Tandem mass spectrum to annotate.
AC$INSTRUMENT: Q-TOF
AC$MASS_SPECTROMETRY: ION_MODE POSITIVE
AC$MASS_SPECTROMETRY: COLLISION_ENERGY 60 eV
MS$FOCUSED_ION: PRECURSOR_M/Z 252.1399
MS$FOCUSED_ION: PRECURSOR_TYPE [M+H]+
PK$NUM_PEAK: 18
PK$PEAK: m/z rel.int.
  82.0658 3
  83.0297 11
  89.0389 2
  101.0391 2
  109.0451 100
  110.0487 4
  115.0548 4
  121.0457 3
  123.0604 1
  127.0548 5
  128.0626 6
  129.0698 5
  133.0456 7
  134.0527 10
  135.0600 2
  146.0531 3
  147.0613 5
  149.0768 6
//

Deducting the [M+H]+ adduct from the precursor gives 252.1399 - 1.0073 = 251.1326 Da.
Q: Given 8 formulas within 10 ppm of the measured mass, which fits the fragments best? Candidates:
C7H18FN7S -0.9 ppm, 20%
C14H18FNO2 +1.9 ppm, 95%
C7H15F2N7O +8.0 ppm, 43%
Best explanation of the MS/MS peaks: C14H18FNO2 (+1.9 ppm, RDBE 6).
Fragment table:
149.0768 C10H10F+, loss of C4H9NO2
147.0613 C10H8F+, loss of C4H11NO2
134.0527 C9H7F+, loss of C5H12NO2
133.0456 C9H6F+, loss of C5H13NO2
129.0698 C10H9+, loss of C4H10FNO2
128.0626 C10H8+, loss of C4H11FNO2
109.0451 C7H6F+, loss of C7H13NO2; fluorobenzyl
Substructure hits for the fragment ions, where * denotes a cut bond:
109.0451 *Cc1ccc(F)cc1
Correct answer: C1C(Cc2ccc(F)cc2)CCN1CCC(=O)O with formula C14H18FNO2
